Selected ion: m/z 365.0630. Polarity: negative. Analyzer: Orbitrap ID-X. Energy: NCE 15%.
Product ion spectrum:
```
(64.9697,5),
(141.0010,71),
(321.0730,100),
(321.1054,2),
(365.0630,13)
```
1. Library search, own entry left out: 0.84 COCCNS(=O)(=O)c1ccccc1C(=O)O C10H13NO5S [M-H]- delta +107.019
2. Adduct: [M-H]-
3. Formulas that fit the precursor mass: C14H20FO6PS (+0.1 ppm), C16H18N2O4S2 (-1.4 ppm), C8H20ClFN6O3S2 (-2.2 ppm), C22H13F3S (+3.5 ppm), C22H8F2N4 (-3.9 ppm); 77 CHNOPSFCl formulas within 5 ppm
4. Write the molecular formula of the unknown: C16H18N2O4S2
5. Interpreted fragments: 321.0730 C15H17N2O2S2-, 141.0010 C6H5O2S-, 64.9697 HO2S-
6. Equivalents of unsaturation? 9
7. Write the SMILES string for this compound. O=C(O)c1sccc1CN1CCN(S(=O)(=O)c2ccccc2)CC1
